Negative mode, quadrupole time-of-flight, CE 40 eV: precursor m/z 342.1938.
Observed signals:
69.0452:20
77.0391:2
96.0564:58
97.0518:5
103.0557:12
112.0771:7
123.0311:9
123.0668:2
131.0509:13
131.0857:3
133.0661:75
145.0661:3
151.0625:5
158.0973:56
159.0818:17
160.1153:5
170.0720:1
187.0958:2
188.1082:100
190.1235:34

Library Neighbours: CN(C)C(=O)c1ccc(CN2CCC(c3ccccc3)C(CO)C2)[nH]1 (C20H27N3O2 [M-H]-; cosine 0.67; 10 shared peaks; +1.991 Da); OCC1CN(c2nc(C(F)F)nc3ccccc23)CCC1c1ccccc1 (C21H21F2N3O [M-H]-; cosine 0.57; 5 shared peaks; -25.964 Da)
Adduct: [M-H]-
Formula: C18H25N5O2
Groups: alcohol, urea, benzene ring, piperidine
Smiles: CCn1ncnc1CNC(=O)N1CCC(c2ccccc2)C(CO)C1
